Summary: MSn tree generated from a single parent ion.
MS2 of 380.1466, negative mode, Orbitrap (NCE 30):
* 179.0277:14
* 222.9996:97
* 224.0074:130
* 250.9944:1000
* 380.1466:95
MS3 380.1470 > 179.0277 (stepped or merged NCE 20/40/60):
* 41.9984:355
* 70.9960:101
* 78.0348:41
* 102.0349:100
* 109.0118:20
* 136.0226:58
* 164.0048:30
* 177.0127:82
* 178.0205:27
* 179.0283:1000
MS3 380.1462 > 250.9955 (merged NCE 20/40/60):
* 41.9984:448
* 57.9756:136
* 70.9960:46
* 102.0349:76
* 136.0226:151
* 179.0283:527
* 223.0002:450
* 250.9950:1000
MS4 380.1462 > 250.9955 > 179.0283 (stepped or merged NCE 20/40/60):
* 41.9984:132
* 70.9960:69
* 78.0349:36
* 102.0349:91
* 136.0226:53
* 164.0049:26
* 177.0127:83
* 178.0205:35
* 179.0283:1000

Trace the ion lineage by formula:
C18H26N3O2S2- -(C10H19NOS)-> C8H7N2OS-
C18H26N3O2S2- -(C8H19N)-> C10H7N2O2S2- -(C2OS)-> C8H7N2OS-
Question: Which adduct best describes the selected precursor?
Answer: [M-H]-
Question: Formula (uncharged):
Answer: C18H27N3O2S2
Question: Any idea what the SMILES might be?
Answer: CCCCN(CCCC)C(=O)CSc1nc2sc(C)c(C)c2c(=O)[nH]1
